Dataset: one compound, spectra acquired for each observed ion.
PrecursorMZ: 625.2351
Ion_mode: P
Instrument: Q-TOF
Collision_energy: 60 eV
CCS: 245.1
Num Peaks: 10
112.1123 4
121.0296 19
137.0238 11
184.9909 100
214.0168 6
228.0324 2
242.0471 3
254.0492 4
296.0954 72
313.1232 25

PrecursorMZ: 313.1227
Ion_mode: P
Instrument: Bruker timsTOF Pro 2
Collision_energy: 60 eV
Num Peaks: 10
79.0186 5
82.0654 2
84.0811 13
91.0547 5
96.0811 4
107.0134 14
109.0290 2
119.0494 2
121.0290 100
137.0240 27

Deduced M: 312.1139 from 625.2351 as [2M+H]+; 312.1154 from 313.1227 as [M+H]+.
Composition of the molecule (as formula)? C14H20N2O4S. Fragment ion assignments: from the [M+H]+ precursor, 121.0290 C7H5O2+; 107.0134 C6H3O2+; 91.0547 C7H7+; 84.0811 C5H10N+; 79.0186 C5H3O+. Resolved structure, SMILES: CC(N)C1CCCCN1S(=O)(=O)c1ccc2c(c1)OCO2. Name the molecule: 1-[1-(1,3-dioxaindane-5-sulfonyl)piperidin-2-yl]ethan-1-amine.
